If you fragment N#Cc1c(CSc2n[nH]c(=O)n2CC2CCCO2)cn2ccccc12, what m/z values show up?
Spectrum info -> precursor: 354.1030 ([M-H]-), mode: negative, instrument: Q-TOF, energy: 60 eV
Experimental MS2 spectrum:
peaks = [(71.979, 48), (125.072, 4), (127.992, 15, "C3H2N3OS-"), (141.046, 11, "C9H5N2-"), (166.061, 2, "C7H8N3O2-"), (199.043, 100)]
